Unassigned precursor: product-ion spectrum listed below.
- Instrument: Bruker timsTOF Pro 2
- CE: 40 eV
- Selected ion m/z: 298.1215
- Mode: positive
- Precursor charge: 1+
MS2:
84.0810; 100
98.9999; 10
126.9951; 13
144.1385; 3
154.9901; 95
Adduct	[M+H]+
Formula	C15H20ClNO3
Groups	amide, phenol, benzene ring, piperidine, aryl chloride
Smiles	CCCOC1CCCN(C(=O)c2cc(Cl)ccc2O)C1
Name	4-chloro-2-(3-propoxypiperidine-1-carbonyl)phenol
